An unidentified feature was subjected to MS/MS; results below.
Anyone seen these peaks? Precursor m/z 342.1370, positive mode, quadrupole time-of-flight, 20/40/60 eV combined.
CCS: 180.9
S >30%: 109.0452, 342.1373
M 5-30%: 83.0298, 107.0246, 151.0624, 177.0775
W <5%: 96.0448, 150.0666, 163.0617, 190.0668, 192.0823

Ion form [M+H]+; neutral M computed as 342.1370 - 1.0073 = 341.1297.
Of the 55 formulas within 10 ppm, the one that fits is C17H16FN5O2 (+2.7 ppm, RDBE 12).
With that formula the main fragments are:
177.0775 C8H9N4O+, loss of C9H8FNO
109.0452 C7H6F+, loss of C10H11N5O2; fluorobenzyl
Fragment-to-structure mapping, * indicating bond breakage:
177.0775 *CC(*)Nc1ncnc2onc(C)c12
109.0452 *Cc1ccc(F)cc1
Answer: C17H16FN5O2, Cc1noc2ncnc(NC3CCN(Cc4ccc(F)cc4)C3=O)c12
